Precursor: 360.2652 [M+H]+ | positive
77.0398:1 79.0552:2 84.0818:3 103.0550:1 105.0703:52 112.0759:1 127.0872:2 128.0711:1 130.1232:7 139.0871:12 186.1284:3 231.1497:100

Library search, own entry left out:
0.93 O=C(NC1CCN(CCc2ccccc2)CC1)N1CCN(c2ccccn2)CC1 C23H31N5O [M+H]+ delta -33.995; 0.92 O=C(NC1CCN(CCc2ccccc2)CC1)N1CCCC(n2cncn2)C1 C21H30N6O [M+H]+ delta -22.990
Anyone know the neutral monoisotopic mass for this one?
359.2573
Which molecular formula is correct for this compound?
C21H33N3O2
Anyone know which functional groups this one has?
tertiary amine, urea, benzene ring, pyrrolidine
Identify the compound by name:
3-(ethoxymethyl)-N-{[1-(2-phenylethyl)pyrrolidin-3-yl]methyl}pyrrolidine-1-carboxamide
Which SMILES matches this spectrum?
CCOCC1CCN(C(=O)NCC2CCN(CCc3ccccc3)C2)C1
Which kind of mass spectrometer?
Bruker timsTOF Pro 2
Which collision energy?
40 eV
Collision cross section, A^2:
191.5
